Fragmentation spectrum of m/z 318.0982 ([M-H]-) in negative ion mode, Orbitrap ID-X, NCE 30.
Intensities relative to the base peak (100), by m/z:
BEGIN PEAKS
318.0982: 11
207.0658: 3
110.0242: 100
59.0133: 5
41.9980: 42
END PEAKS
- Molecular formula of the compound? C16H17NO6
- SMILES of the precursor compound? COc1ccc(C(CC(=O)O)NC(=O)c2ccco2)cc1OC
